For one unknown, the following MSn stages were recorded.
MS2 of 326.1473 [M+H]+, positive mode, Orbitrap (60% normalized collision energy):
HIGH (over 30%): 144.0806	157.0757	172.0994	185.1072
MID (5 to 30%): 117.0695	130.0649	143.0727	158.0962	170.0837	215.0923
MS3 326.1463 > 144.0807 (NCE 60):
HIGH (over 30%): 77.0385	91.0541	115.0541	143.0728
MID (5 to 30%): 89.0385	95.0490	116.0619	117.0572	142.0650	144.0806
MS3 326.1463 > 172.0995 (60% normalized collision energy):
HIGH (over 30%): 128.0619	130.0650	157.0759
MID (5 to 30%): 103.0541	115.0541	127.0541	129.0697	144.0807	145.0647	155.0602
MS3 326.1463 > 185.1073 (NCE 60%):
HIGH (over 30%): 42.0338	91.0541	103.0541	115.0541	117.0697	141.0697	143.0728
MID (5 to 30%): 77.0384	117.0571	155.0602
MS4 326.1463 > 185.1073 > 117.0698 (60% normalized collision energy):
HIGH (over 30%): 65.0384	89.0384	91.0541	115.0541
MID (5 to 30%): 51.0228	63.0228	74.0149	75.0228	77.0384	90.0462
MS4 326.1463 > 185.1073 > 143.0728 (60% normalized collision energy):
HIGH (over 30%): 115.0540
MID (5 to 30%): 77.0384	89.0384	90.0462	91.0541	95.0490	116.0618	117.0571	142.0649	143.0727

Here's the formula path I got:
C16H19F3N3O+ -(C6H9F3N2O)-> C10H10N+
C16H19F3N3O+ -(C5H7F3NO)-> C11H12N2+
C16H19F3N3O+ -(C4H6F3NO)-> C12H13N2+ -(C2H4N)-> C10H9N+
Suggest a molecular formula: C16H18F3N3O. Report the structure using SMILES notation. Cn1nccc1-c1ccc(CCNC(=O)CCC(F)(F)F)cc1.
